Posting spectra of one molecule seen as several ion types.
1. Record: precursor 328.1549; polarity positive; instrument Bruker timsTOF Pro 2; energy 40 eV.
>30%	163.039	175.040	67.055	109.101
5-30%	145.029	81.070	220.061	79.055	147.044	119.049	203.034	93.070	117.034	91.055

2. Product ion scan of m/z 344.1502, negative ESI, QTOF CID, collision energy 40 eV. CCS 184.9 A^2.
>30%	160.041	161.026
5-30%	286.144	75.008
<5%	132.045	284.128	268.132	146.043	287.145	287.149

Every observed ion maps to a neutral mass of 345.1582 from 328.1549 as [M+H-H2O]+; 345.1575 from 344.1502 as [M-H]-.
{"formula": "C19H23NO5", "fragments": "from the [M+H-H2O]+ precursor, 175.040 C10H7O3+, 163.039 C9H7O3+, 145.029 C9H5O2+, 109.101 C8H13+, 67.055 C5H7+", "smiles": "O=C(COc1ccc2ccc(=O)oc2c1)NCCCC1CCCC1O", "name": "N-[3-(2-hydroxycyclopentyl)propyl]-2-[(2-oxo-2H-chromen-7-yl)oxy]acetamide"}
